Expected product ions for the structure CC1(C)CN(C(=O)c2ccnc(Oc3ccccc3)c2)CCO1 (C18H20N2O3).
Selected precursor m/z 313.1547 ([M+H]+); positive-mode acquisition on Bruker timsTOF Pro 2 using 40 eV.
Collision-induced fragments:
Intense [30-100%] | 172.0762 / 313.1558
Moderate [5-30%] | 170.0606 / 171.0683 / 198.0555 / 200.0712 / 227.0822
Ion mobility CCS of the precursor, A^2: 178.3
